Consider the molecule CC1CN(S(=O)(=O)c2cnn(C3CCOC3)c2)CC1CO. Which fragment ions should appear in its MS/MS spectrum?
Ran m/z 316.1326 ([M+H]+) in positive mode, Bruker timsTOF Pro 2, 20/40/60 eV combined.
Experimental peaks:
≤ 5 %: 98.0970, 230.0593
5–30 %: 130.9916, 139.0870, 96.0815, 114.0918
> 30 %: 316.1328, 201.0333, 298.1225
